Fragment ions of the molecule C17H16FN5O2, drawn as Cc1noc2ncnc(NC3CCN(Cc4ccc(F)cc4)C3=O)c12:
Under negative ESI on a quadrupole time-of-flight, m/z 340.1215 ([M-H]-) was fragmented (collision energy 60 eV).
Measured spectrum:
less abundant (5–30 %): 106.0408 [C5H4N3-] / 120.0212 / 122.0366 / 135.0315 [C5H3N4O-] / 145.0158 [C6HN4O-] / 147.0309 [C6H3N4O-] / 148.0388 / 159.0679 [C8H7N4-] / 161.0467 [C7H5N4O-] / 174.0549 | abundant (> 30 %): 159.0312 [C7H3N4O-] / 187.0621 [C9H7N4O-]
CCS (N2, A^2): 189.5
